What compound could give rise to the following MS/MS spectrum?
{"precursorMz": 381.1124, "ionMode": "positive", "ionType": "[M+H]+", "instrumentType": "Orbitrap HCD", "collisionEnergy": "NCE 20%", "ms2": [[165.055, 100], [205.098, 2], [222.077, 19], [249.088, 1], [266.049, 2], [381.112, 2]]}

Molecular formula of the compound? C17H20N2O6S
What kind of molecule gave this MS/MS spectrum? Amino acids, peptides, and analogues
Suggested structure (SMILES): COc1cccc(OC)c1C(=O)NC1C(=O)N2C1SC(C)(C)C2C(=O)O
Best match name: methicillin
What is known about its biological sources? Tanacetum argenteum
